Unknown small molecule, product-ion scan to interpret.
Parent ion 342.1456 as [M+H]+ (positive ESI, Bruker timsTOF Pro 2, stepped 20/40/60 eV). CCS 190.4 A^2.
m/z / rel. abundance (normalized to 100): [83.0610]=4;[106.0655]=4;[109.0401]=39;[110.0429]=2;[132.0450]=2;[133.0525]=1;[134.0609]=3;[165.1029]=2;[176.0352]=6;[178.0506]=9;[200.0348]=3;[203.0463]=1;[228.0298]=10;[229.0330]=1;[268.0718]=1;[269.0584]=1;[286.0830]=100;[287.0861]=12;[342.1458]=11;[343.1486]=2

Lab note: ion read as [M+H]+, so M = 342.1456 - 1.0073 = 341.1383 Da.
55 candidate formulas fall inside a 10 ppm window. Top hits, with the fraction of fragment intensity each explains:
C11H19N9O2S +0.2 ppm, 91%
C18H19N3O4 +2.2 ppm, 91%
C13H20ClN7O2 +4.8 ppm, 91%
Coverage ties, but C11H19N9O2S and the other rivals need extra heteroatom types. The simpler C18H19N3O4 is right (+2.2 ppm; RDBE 11).
Product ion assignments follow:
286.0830 C14H12N3O4+, loss of butene (C4H8)
178.0506 C9H8NO3+, loss of C9H12N2O
176.0352 C9H6NO3+, loss of C9H14N2O
109.0401 C5H5N2O+, loss of C13H15NO3
106.0655 C7H8N+, loss of C11H12N2O4
83.0610 C4H7N2+, loss of C14H13NO4
Fragment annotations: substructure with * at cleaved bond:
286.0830 *n1ncc(C(=O)Nc2ccc3oc(C(=O)O)cc3c2)c1C
178.0506 *Nc1ccc2oc(C(=O)O)cc2c1
176.0352 *Nc1ccc2oc(C(=O)O)cc2c1
109.0401 *C(=O)c1cnn(*)c1C
Identified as Cc1c(C(=O)Nc2ccc3oc(C(=O)O)cc3c2)cnn1C(C)(C)C (molecular formula C18H19N3O4).
